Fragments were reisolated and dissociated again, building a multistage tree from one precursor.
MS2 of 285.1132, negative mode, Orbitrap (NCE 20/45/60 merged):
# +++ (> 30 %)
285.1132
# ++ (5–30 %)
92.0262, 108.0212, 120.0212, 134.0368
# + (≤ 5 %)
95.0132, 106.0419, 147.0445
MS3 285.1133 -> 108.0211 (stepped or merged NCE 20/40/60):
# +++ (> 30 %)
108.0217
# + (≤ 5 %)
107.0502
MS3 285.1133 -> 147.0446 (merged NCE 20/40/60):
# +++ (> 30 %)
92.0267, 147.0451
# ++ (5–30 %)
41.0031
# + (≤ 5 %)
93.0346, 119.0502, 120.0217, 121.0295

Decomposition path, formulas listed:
C17H17O4- -(C8H10O2)-> C9H7O2-
Adduct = [M-H]-
Formula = C17H18O4
Smiles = COc1cccc(OC)c1CCC(=O)c1ccc(O)cc1
Name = Cochinchinenin A
